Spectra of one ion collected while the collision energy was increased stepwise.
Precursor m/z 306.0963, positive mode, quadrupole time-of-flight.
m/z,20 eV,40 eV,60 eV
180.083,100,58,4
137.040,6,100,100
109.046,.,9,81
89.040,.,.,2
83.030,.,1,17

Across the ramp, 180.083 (C10H11FNO+) is the base peak at the low end and 137.040 (C8H6FO+) at the high end.
Adduct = [M+H]+
Fragments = 180.083 C10H11FNO+; 137.040 C8H6FO+; 109.046 C7H6F+
Formula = C16H16FNO2S
Name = N-[2-(benzenesulfinyl)ethyl]-2-fluoro-5-methylbenzamide
Smiles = Cc1ccc(F)c(C(=O)NCCS(=O)c2ccccc2)c1
